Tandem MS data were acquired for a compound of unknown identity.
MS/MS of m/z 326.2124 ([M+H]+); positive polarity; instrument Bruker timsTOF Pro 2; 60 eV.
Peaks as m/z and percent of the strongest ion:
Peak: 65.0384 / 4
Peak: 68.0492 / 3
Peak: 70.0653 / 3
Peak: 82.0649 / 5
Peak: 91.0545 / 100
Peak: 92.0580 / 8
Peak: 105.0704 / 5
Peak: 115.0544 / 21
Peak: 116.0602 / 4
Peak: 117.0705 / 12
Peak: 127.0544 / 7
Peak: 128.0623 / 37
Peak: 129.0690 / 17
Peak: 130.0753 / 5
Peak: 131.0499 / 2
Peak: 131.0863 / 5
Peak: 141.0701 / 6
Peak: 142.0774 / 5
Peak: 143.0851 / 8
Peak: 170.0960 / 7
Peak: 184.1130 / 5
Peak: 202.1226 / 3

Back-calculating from [M+H]+, 326.2124 - 1.0073 yields a neutral mass of 325.2051 Da.
Mass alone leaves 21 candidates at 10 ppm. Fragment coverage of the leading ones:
C14H27N7S +0.8 ppm, 84%
C21H27NO2 +2.9 ppm, 94%
C14H24FN7O +7.6 ppm, 89%
C16H25F2N5 -8.2 ppm, 84%
The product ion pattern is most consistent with C21H27NO2 (mass error +2.9 ppm, RDBE 9).
Explained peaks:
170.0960 C12H12N+, loss of C9H16O2
143.0851 C11H11+, loss of C10H17NO2
128.0623 C10H8+, loss of C11H20NO2
127.0544 C10H7+, loss of C11H21NO2
117.0705 C9H9+, loss of C12H19NO2
115.0544 C9H7+, loss of C12H21NO2
91.0545 C7H7+, loss of C14H21NO2; benzyl/tropylium
Substructure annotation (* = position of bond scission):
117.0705 *CC(*)Cc1ccccc1
115.0544 *CC(*)Cc1ccccc1
91.0545 *Cc1ccccc1
Output: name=1-{4-[2-(hydroxymethyl)phenyl]piperidin-1-yl}-3-phenylpropan-2-ol; formula=C21H27NO2; smiles=C1(c2ccccc2CO)CCN(CC(O)Cc2ccccc2)CC1
